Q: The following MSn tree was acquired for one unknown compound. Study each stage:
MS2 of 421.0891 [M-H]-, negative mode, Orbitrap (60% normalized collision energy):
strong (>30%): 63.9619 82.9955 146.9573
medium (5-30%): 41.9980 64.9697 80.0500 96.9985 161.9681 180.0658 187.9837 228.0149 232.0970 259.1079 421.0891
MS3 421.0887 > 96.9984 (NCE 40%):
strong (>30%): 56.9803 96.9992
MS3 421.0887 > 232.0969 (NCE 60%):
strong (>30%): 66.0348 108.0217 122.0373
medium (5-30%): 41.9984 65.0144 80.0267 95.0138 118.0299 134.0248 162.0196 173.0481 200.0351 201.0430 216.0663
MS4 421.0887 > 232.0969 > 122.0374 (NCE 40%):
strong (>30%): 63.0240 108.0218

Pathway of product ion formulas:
C19H21N2O5S2- -(C15H18NO5S)-> C4H3NS-
C19H21N2O5S2- -(C6H7NO2S2)-> C13H14NO3- -(C6H8NO)-> C7H6O2-
formula	C19H22N2O5S2
smiles	O(C)c1cc(OC)cc(C(=O)N2CC3CC2CC3NS(=O)(=O)c2cccs2)c1
